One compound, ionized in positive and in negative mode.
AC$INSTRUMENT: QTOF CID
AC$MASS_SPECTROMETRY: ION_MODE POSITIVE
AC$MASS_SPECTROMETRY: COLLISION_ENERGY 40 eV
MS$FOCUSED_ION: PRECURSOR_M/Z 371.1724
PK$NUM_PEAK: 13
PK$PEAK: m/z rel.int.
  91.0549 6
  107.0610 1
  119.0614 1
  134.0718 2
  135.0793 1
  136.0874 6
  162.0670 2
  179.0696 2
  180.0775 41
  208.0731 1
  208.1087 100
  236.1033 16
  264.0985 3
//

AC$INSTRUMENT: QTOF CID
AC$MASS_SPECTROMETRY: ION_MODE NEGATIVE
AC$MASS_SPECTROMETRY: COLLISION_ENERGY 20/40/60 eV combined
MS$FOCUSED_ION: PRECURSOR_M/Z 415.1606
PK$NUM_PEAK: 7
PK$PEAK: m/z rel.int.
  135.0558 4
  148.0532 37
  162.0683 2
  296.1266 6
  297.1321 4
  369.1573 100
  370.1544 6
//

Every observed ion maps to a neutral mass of 370.1651 from 371.1724 as [M+H]+; 370.1624 from 415.1606 as [M+HCOO]-.
{"formula": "C19H22N4O4", "fragments": "from the [M+HCOO]- precursor, 369.1573 C19H21N4O4-, 148.0532 C7H6N3O-, 135.0558 C7H7N2O-", "smiles": "CCOC(=O)N1CCc2nn(CC(=O)NCc3ccccc3)c(=O)cc2C1", "name": "ethyl 2-[(benzylcarbamoyl)methyl]-3-oxo-2H,3H,5H,6H,7H,8H-pyrido[4,3-c]pyridazine-6-carboxylate"}
